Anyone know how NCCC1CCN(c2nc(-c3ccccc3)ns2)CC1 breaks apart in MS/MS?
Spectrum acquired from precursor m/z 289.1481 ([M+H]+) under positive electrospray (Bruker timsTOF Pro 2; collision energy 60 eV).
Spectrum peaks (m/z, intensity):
> 30 %: 104.050. 5–30 %: 77.039 82.065 103.042 108.081 109.088 112.113 114.037 136.022 163.033 190.045. ≤ 5 %: 79.054 80.049 84.986 94.065 96.081.
Ion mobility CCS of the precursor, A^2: 170.6
